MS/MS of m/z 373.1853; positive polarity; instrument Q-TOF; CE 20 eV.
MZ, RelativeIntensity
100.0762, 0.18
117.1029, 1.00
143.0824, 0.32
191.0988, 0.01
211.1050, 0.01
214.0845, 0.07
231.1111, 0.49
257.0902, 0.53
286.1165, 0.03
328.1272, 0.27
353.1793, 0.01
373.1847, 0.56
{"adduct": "[M+H]+", "formula": "C17H23F3N4O2", "smiles": "FC(F)(F)c1ccccc1N1CCC(NC(=O)NCCC(=O)N(C)C)C1", "name": "N,N-dimethyl-3-[({1-[2-(trifluoromethyl)phenyl]pyrrolidin-3-yl}carbamoyl)amino]propanamide"}
